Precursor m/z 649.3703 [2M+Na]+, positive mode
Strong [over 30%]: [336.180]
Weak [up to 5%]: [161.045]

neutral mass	313.1903
formula	C17H23N5O
fragments	336.180 C17H23N5NaO+
rdbe	9
smiles	N1(C(=O)NCc2ncn(C)n2)CCCC1(C)Cc1ccccc1
instrument	Bruker timsTOF Pro 2
collision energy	20/40/60 eV combined
ccs	248.7
